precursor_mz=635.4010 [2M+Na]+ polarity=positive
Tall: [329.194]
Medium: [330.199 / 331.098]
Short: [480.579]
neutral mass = 306.2056
formula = C16H26N4O2
fragments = 329.194 C16H26N4NaO2+
instrument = Bruker timsTOF Pro 2
collision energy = 40 eV
ccs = 236.4
